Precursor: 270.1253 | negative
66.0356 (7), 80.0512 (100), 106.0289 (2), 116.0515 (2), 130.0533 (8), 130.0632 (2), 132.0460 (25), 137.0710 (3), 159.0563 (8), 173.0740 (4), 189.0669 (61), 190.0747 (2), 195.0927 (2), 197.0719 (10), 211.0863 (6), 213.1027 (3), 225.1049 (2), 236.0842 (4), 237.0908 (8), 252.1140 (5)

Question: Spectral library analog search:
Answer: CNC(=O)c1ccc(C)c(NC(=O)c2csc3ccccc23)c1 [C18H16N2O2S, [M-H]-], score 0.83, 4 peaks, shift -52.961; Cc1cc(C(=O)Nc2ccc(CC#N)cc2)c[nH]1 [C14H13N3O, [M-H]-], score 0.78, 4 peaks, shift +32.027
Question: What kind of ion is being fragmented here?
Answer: [M-H]-
Question: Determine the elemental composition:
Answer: C15H17N3O2
Question: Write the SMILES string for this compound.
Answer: CNC(=O)c1cc(C)ccc1NC(=O)c1cccn1C
Question: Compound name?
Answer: 1-methyl-N-[4-methyl-2-(methylcarbamoyl)phenyl]-1H-pyrrole-2-carboxamide
Question: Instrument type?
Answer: Bruker timsTOF Pro 2
Question: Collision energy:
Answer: 40 eV
Question: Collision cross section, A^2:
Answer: 166.5
